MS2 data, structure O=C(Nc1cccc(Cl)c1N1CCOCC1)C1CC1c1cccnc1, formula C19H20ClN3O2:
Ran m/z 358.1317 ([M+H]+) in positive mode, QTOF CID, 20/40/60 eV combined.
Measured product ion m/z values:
91.0544/33.0 C7H7+;117.0577/27.6 C8H7N+;118.0656/66.7 C8H8N+;119.0630/9.0;146.0607/100.0 C9H8NO+;213.0761/6.0;358.1321/56.6 C19H21ClN3O2+
